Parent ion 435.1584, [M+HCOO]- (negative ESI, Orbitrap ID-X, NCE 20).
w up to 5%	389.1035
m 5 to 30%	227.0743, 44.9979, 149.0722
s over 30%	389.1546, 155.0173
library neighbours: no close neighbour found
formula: C21H19FN6O
fragments: 389.1546 C21H18FN6O-; 227.0743 C12H8FN4-; 149.0722 C8H9N2O-
groups: amide; benzene ring; pyridine; imidazole; aryl fluoride
smiles: O=C(CCNc1c(-c2ccc(F)cc2)nc2cnccn12)NCc1ccccn1
name: 3-{[2-(4-FLUOROPHENYL)IMIDAZO[1,2-A]PYRAZIN-3-YL]AMINO}-N-[(PYRIDIN-2-YL)METHYL]PROPANAMIDE
